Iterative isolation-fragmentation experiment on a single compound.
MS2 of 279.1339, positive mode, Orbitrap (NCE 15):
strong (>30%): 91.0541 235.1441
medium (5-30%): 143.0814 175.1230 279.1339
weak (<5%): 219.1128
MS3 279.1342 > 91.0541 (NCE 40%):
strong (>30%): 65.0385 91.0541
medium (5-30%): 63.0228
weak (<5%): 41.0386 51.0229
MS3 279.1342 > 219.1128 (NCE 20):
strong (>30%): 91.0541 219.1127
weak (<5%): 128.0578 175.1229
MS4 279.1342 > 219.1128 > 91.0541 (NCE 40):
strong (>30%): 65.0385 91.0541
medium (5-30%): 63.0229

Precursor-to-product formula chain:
C14H19N2O4+ -(C7H12N2O4)-> C7H7+
C14H19N2O4+ -(C2H4O2)-> C12H15N2O2+ -(C5H8N2O2)-> C7H7+
Adduct: [M+H]+
Formula: C14H18N2O4
Smiles: COC(=O)C1CNCCN1C(=O)OCc1ccccc1
